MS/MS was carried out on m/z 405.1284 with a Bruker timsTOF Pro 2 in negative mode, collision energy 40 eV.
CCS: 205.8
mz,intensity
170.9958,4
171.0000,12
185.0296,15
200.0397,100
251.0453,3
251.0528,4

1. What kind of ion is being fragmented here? [M-H]-
2. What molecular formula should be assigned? C20H23FN2O4S
3. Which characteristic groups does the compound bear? amide, sulfonamide, benzene ring, piperidine, aryl fluoride
4. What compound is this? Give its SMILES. CCOc1ccc(S(=O)(=O)N2CCC(C(=O)Nc3ccc(F)cc3)CC2)cc1
